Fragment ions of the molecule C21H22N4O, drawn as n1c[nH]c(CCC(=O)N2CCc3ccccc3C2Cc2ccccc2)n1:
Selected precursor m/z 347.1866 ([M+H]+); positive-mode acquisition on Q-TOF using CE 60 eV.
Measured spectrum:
masses = [91.055,96.057,105.071,124.051,127.055,128.063,129.070,132.082,178.079,191.086,192.094]
heights = [0.65,1.00,0.05,0.24,0.08,0.22,0.28,0.07,0.09,0.04,0.04]
annotation = ["C7H7+","C4H6N3+","C8H9+","C5H6N3O+","C10H7+","C10H8+","C10H9+","C9H10N+","C14H10+","C15H11+","C15H12+"]
CCS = 182.4
